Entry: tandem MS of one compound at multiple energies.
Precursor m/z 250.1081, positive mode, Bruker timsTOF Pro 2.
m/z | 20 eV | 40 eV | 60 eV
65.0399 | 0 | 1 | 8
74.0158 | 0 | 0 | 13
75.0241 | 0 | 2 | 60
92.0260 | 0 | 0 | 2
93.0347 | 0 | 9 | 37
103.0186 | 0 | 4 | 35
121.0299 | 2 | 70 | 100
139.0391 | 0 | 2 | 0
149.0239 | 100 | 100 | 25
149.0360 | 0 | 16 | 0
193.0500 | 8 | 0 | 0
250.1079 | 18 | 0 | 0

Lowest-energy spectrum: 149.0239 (C8H5O3+) on top. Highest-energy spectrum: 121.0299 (C7H5O2+) on top.
Adduct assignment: [M+H]+. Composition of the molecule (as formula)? C13H15NO4. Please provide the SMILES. OC(=O)c1ccc(C(=O)N2CCOC(C)C2)cc1.
